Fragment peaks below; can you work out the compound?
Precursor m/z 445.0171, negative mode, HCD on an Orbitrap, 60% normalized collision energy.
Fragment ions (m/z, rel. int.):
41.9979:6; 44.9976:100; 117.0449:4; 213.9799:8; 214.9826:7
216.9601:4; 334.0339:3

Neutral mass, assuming [M+HCOO]-: 445.0171 - 44.9982 = 400.0189 Da.
The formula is C16H18BrClN2O3 (-0.1 ppm, RDBE 8).
Annotated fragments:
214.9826 C7H8BrN2O-, loss of C10H11ClO4
44.9976 CHO2-, loss of C16H18BrClN2O3
Match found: C16H18BrClN2O3 / CCOC(=O)c1nc(Br)n(C(C)C)c1C(O)c1ccc(Cl)cc1
